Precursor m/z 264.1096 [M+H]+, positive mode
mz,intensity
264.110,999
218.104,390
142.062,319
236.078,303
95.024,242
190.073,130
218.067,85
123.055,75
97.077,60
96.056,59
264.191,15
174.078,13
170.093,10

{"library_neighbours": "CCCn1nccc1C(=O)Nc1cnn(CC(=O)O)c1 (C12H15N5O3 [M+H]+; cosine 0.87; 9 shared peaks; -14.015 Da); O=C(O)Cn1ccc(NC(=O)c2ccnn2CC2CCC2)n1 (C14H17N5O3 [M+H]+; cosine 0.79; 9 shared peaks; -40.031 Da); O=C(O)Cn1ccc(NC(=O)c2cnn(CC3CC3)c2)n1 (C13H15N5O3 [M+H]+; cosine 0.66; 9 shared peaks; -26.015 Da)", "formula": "C11H13N5O3", "fragments": "236.078 C9H10N5O3+, 218.104 C10H12N5O+, 218.067 C9H8N5O2+, 190.073 C8H8N5O+, 142.062 C5H8N3O2+, 123.055 C6H7N2O+, 97.077 C5H9N2+, 95.024 C4H3N2O+", "smiles": "O=C(O)Cn1cc(NC(=O)c2ccnn2CC)cn1", "instrument": "Bruker timsTOF Pro 2", "collision_energy": "20 eV", "ccs": "156.0"}
